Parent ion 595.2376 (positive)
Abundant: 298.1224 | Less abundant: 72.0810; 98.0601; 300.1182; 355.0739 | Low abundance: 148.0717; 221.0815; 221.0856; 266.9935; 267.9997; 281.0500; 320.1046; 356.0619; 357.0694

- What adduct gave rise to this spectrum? [2M+H]+
- Formula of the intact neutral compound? C13H19N3O3S
- What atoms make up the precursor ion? C26H39N6O6S2+
- Give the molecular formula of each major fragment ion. 98.0601 C5H8NO+, 72.0810 C4H10N+
- Structure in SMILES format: CNS(=O)(=O)c1cccc(CNC(=O)N2CCCC2)c1
- Which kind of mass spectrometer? Bruker timsTOF Pro 2
- Energy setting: stepped 20/40/60 eV
- Collision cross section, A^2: 221.3
